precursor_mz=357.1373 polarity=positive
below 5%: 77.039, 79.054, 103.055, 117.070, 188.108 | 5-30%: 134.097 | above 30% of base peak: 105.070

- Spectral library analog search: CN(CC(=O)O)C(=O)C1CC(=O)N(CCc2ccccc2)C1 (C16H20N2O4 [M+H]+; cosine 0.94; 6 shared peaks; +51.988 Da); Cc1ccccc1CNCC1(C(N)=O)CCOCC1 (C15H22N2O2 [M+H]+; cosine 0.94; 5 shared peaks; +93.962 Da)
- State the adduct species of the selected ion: [M+H]+
- Write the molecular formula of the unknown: C20H21ClN2O2
- SMILES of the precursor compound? Cc1c(Cl)cccc1NC(=O)C1CC(=O)N(CCc2ccccc2)C1
- Instrument: Bruker timsTOF Pro 2
- Energy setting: 40 eV
- CCS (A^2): 185.4
